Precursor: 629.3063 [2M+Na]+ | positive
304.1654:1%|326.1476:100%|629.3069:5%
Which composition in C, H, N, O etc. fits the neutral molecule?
C16H21N3O3
For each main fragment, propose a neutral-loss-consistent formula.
326.1476 C16H21N3NaO3+
MS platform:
Bruker timsTOF Pro 2
Energy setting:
20 eV
CCS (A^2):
242.8
